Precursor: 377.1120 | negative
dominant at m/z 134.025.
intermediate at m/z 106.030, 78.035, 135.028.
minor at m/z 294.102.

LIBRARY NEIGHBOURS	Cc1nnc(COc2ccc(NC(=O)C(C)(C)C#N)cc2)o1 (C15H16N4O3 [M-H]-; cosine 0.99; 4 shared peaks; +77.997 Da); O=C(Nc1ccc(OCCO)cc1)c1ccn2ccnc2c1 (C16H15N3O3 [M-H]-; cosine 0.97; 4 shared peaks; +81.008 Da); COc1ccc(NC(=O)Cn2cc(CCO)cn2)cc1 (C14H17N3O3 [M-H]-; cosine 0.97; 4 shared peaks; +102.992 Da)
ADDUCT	[M-H]-
FORMULA	C19H17F3N2O3
FRAGMENTS	134.025 C7H4NO2-; 106.030 C6H4NO-; 78.035 C5H4N-
SMILES	c1ccc(C(=O)Nc2ccc(OCC(F)(F)F)cc2)cc1N1CCCC1=O
NAME	3-(2-oxopyrrolidin-1-yl)-N-[4-(2,2,2-trifluoroethoxy)phenyl]benzamide
INSTRUMENT	Bruker timsTOF Pro 2
COLLISION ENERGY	60 eV
CCS	197.5
